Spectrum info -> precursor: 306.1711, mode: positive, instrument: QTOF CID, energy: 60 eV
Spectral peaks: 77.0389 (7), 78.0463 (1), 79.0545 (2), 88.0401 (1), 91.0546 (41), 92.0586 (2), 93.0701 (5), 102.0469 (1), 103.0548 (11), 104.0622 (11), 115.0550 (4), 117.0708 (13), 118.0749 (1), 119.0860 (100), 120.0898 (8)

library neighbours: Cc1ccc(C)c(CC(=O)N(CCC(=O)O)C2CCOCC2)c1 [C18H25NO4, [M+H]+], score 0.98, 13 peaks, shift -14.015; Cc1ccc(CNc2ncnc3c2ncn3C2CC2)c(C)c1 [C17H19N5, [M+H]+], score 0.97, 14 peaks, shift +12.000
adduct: [M+H]+
candidate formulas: C17H23NO4 (+3.7 ppm), C17H24ClN3 (-6.7 ppm), C18H24FNS (+8.1 ppm), C13H25FN3O2P (-9.9 ppm); 19 CHNOPSFCl formulas within 10 ppm
formula: C17H23NO4
smiles: Cc1ccc(C)c(CC(=O)N(CC(=O)O)C2CCOCC2)c1
